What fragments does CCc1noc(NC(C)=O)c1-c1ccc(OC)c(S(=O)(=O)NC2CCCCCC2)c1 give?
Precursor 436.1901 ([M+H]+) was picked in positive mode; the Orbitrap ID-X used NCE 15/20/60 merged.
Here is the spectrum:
Ion m/z = 116.049, 162.055, 172.039, 172.076, 216.033, 281.059, 285.054, 340.096, 341.080, 377.153, 394.179, 436.186
rel. int. = 22, 29, 19, 27, 23, 74, 87, 27, 20, 100, 25, 29
annotation = -, -, -, C11H10NO+, -, C12H13N2O4S+, -, C14H18N3O5S+, -, C19H25N2O4S+, C19H28N3O4S+, -
